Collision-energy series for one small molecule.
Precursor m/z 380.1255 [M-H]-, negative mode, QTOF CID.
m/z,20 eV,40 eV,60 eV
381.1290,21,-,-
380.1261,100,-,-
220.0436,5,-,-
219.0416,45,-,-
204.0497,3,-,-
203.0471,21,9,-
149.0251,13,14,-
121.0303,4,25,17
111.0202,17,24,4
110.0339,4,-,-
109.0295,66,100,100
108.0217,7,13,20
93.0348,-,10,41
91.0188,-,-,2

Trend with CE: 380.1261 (C20H18N3O5-) dominant early, 109.0295 (C6H5O2-) dominant late.
Identify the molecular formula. C20H19N3O5. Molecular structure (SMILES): CC(C)Oc1ccc(-c2nonc2NC(=O)C2COc3ccccc3O2)cc1.
